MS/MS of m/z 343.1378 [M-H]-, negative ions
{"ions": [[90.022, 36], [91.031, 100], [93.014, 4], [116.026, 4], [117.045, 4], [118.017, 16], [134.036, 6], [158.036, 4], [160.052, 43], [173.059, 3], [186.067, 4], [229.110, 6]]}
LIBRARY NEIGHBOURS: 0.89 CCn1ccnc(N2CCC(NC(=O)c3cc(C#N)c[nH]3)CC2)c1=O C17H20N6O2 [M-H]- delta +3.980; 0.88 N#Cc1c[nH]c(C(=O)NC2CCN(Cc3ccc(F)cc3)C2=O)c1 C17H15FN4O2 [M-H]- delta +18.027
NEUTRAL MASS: 344.1449
CANDIDATE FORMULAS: C18H18F2N4O (+0.6 ppm), C11H25ClN4O6 (-3.4 ppm), C16H23F2N2O2P (-4.2 ppm), C19H27Cl2F (-6.7 ppm), C16H20N6OS (+9.1 ppm); 66 CHNOPSFCl formulas within 10 ppm
FORMULA: C18H18F2N4O
PRECURSOR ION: C18H17F2N4O-
FRAGMENTS: 229.110 C12H13N4O-, 160.052 C8H6N3O-, 134.036 C6H4N3O-, 118.017 C6H2N2O-, 90.022 C5H2N2-
SMILES: N#Cc1c[nH]c(C(=O)NC2CCCN(Cc3c(F)cccc3F)C2)c1
INSTRUMENT: Bruker timsTOF Pro 2
COLLISION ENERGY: 60 eV
CCS: 185.1
